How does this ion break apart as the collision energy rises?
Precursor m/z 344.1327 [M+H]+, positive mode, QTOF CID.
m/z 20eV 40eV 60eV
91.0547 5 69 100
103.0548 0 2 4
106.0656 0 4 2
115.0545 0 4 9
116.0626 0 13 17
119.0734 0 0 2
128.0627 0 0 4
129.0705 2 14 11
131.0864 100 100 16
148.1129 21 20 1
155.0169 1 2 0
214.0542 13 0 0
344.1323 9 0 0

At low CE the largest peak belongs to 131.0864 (C10H11+); by high CE, 91.0547 (C7H7+) is largest.
1. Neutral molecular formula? C19H21NO3S
2. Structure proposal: N(C(=O)CS(=O)(=O)c1cccc(C)c1)C(c1ccccc1)C1CC1
3. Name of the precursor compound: N-[cyclopropyl(phenyl)methyl]-2-(3-methylbenzenesulfonyl)acetamide
